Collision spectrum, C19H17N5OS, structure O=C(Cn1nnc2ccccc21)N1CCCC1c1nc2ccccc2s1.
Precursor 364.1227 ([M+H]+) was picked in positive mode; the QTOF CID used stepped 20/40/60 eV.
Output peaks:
mz,intensity,formula
245.075,100,C13H13N2OS+
149.030,77,C8H7NS+
217.080,40,C12H13N2S+
188.053,33,C11H10NS+
364.123,29,C19H18N5OS+
201.103,27,
70.065,18,C4H8N+
203.065,17,C11H11N2S+
148.022,16,C8H6NS+
132.045,16,
239.064,15,
173.030,15,C10H7NS+
136.022,14,C7H6NS+
176.025,14,
186.038,12,C11H8NS+
162.038,8,C9H8NS+
247.074,8,
104.050,7,
336.117,7,
Collision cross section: 181.1
